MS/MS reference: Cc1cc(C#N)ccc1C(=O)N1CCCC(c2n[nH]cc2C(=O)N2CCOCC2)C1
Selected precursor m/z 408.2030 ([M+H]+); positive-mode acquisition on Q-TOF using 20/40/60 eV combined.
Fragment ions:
major, >30%: 116.0500,144.0447,408.2036 | moderate, 5-30%: 89.0391,321.1345 | minor, <5%: 88.0764
